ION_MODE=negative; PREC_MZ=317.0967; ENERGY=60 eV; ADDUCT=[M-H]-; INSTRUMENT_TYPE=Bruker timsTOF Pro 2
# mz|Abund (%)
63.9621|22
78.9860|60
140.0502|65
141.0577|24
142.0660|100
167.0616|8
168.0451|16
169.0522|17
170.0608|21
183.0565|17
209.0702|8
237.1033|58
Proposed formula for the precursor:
C16H17N2O3S-
Assignment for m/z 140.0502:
C10H6N-
Neutral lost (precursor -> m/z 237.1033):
CH4O2S
Molecular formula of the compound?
C16H18N2O3S
Unsaturation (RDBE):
9
Title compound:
3-(3-methanesulfonylpyrrolidine-1-carbonyl)-4-phenyl-1H-pyrrole
Connectivity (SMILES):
CS(=O)(=O)C1CCN(C(=O)c2c[nH]cc2-c2ccccc2)C1
